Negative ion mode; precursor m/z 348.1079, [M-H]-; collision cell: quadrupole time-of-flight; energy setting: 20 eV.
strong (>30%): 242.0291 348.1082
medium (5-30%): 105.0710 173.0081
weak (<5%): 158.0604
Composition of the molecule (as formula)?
C18H20FNO3S
Notes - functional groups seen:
amide, sulfone, benzene ring, aryl fluoride
Tentative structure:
Cc1cccc(CC(=O)NC(C)c2ccc(S(C)(=O)=O)c(F)c2)c1
Q: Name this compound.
N-[1-(3-fluoro-4-methanesulfonylphenyl)ethyl]-2-(3-methylphenyl)acetamide
